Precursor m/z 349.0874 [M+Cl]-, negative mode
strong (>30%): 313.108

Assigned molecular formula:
C16H15FN4O2
List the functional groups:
amide; lactam; pyridine; aryl fluoride
Can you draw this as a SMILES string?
Fc1cncc(C(=O)NCc2cncc(N3CCCC3=O)c2)c1
Record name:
5-fluoro-N-{[5-(2-oxopyrrolidin-1-yl)pyridin-3-yl]methyl}pyridine-3-carboxamide
Instrument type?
Orbitrap ID-X
Collision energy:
NCE 20%
